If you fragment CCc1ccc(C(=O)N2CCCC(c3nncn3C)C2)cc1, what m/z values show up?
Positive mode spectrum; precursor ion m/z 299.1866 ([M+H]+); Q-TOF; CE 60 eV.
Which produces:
**strong** 77.0393 [C6H5+]	79.0550 [C6H7+]	103.0547 [C8H7+]	105.0703 [C8H9+]	133.0663 [C9H9O+]
